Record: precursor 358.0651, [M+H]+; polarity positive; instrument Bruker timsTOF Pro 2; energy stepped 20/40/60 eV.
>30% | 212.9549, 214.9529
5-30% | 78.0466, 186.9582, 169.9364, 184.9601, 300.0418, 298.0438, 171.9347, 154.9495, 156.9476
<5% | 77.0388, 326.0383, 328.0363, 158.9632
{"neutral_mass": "357.0576", "precursor_ion": "C15H21BrNO4+", "fragments": "212.9549 C8H6BrO2+, 169.9364 C6H3BrO+, 78.0466 C6H6+", "diagnostic_ions": "77.0388 = phenyl", "formula": "C15H20BrNO4", "rdbe": "6", "groups": "ester; amide; methoxy; benzene ring; aryl bromide", "smiles": "CCCC(C)(NC(=O)c1cc(OC)ccc1Br)C(=O)OC"}
